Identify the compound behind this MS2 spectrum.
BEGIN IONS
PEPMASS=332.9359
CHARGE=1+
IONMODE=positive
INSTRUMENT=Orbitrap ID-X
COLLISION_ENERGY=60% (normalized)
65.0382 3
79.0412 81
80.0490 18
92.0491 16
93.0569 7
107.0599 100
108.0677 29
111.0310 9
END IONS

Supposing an [M+H]+ ion, M works out to 332.9359 - 1.0073 = 331.9286 Da.
The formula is C10H9BrN2O2S2 (-0.8 ppm, RDBE 7).
Fragment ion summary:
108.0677 C6H8N2+, loss of C4H2BrO2S2
107.0599 C6H7N2+, loss of C4H3BrO2S2
93.0569 C6H7N+, loss of C4H3BrNO2S2
92.0491 C6H6N+, loss of C4H4BrNO2S2
80.0490 C5H6N+, loss of C5H4BrNO2S2
79.0412 C5H5N+, loss of C5H5BrNO2S2
Pretty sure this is 5-bromo-N-(3-pyridinylmethyl)-2-thiophenesulfonamide, C10H9BrN2O2S2, SMILES O=S(=O)(NCc1cccnc1)c1ccc(Br)s1.
